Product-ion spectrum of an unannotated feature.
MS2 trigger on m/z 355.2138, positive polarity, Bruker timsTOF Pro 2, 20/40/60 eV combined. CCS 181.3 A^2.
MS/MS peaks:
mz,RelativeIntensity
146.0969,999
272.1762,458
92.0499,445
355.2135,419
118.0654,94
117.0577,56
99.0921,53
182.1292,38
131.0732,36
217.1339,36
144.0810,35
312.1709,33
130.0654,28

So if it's [M+H]+, the molecule itself is 355.2138 - 1.0073 = 354.2065 Da.
10 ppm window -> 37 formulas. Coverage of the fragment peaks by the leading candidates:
C17H27FN4O3 -0.6 ppm, 79%
C20H26N4O2 +2.7 ppm, 100%
C15H27ClN8 +5.1 ppm, 97%
C17H30N4O2S -6.8 ppm, 79%
C13H23FN10O +7.0 ppm, 99%
Result: C20H26N4O2 (+2.7 ppm, RDBE 10). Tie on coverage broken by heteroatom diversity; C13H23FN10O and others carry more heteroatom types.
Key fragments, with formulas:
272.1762 C16H22N3O+, loss of C4H5NO
217.1339 C13H17N2O+, loss of C7H10N2O
182.1292 C9H16N3O+, loss of C11H11NO
146.0969 C10H12N+, loss of C10H15N3O2
131.0732 C9H9N+, loss of C11H18N3O2
118.0654 C8H8N+, loss of C12H19N3O2
117.0577 C8H7N+, loss of C12H20N3O2
99.0921 C5H11N2+, loss of C15H16N2O2
92.0499 C6H6N+, loss of C14H21N3O2
Which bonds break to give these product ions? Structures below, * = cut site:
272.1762 *CN1CCN(C(=O)C2(c3cccnc3)CCCC2)CC1
182.1292 *N1CCN(Cc2cc(C)on2)CC1
146.0969 *C1(c2cccnc2)CCCC1
99.0921 *CN1CCN(*)CC1
The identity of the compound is c1ncccc1C1(C(=O)N2CCN(Cc3cc(C)on3)CC2)CCCC1, formula C20H26N4O2.
